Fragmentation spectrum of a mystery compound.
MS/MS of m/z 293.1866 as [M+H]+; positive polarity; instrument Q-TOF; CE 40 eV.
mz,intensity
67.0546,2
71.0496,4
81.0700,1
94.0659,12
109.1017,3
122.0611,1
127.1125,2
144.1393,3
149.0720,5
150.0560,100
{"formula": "C16H24N2O3", "smiles": "Cc1cc(C)c(C(=O)NC(C)CCC2CCCO2)c(=O)[nH]1"}
